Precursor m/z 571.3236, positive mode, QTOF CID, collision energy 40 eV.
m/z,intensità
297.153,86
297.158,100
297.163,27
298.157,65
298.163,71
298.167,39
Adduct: [2M+Na]+
Formula: C16H22N2O2
Fragments: 297.158 C16H22N2NaO2+
